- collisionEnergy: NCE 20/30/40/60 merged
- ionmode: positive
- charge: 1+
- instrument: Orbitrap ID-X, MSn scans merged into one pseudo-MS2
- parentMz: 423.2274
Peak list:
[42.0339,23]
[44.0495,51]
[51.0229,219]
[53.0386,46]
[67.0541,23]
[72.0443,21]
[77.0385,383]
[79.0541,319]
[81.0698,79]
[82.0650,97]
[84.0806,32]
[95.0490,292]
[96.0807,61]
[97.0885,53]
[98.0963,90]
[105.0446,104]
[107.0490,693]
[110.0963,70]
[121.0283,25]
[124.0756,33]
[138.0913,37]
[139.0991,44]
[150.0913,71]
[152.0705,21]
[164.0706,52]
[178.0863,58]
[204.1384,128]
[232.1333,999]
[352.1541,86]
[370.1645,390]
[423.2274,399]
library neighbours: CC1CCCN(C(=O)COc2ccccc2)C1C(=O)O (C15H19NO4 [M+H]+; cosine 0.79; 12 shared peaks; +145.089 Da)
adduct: [M+H]+
formula: C25H30N2O4
diagnostic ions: 77.0385 = phenyl
groups: amide, benzene ring, piperidine, pyrrolidine
smiles: O=C(COc1ccccc1)N1CCCC(COc2ccc(C(=O)N3CCCC3)cc2)C1
name: 2-PHENOXY-1-(3-{[4-(PYRROLIDINE-1-CARBONYL)PHENOXY]METHYL}PIPERIDIN-1-YL)ETHAN-1-ONE
